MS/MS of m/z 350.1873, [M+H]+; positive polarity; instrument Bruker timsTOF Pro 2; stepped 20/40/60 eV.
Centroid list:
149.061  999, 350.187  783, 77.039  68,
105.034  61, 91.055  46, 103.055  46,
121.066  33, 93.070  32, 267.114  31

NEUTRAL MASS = 349.1790
FRAGMENTS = 149.061 C9H9O2+; 105.034 C7H5O+; 103.055 C8H7+; 91.055 C7H7+; 77.039 C6H5+
DIAGNOSTIC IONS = 91.055 = benzyl/tropylium, 77.039 = phenyl
FORMULA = C21H23N3O2
GROUPS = tertiary amine; benzene ring; pyridine; piperidine
NAME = 1-[(2,3-dihydro-1,4-benzodioxin-5-yl)methyl]-4-{1H-pyrrolo[2,3-b]pyridin-3-yl}piperidine
SMILES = c1cc(CN2CCC(c3c[nH]c4ncccc34)CC2)c2c(c1)OCCO2
